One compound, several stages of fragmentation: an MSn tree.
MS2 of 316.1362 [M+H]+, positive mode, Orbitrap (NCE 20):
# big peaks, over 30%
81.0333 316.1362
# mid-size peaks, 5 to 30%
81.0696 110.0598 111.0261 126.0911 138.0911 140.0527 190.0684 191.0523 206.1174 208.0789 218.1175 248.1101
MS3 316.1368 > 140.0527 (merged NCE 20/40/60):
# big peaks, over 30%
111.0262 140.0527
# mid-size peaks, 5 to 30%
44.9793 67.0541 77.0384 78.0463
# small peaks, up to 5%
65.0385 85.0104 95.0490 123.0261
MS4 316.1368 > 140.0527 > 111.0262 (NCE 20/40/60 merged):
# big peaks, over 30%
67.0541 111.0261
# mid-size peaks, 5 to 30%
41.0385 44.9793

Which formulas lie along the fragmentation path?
C18H22NO2S+ -(C11H12O2)-> C7H10NS+ -(CH3N)-> C6H7S+
Suggest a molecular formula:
C18H21NO2S
SMILES:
O=C(C1CC=CCC1)N(CCc1cccs1)Cc1ccoc1
